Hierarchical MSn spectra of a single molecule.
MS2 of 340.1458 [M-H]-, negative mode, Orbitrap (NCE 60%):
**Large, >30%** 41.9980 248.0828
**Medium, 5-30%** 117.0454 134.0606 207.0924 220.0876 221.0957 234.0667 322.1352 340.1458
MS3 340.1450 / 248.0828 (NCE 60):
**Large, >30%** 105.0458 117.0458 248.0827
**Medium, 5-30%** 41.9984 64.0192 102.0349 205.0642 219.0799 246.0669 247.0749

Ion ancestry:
C22H18N3O-, minus C7H8 gives C15H10N3O-
- Top-ranked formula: C22H19N3O
- What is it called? 3-methyl-N-{7-methyl-2-phenylimidazo[1,2-a]pyridin-3-yl}benzamide
- Propose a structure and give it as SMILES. c1c(C)ccn2c(NC(=O)c3cccc(C)c3)c(-c3ccccc3)nc12
